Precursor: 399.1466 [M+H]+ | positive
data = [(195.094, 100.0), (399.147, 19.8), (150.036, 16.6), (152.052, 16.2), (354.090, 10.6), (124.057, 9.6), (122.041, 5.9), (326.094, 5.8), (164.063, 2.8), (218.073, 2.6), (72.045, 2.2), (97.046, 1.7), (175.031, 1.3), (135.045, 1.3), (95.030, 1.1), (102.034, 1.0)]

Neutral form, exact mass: 398.1390. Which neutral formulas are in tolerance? C20H19FN4O4 (+0.7 ppm), C17H24Cl2N6O (+1.2 ppm), C15H28ClN2O6P (+5.0 ppm); 147 CHNOPSFCl formulas within 10 ppm. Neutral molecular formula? C20H19FN4O4. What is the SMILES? CN(C)C(=O)c1cc(NCc2noc(C3COc4ccccc4O3)n2)ccc1F. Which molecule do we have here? 5-({[5-(2,3-dihydro-1,4-benzodioxin-2-yl)-1,2,4-oxadiazol-3-yl]methyl}amino)-2-fluoro-N,N-dimethylbenzamide. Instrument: Bruker timsTOF Pro 2. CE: stepped 20/40/60 eV. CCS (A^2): 181.6.
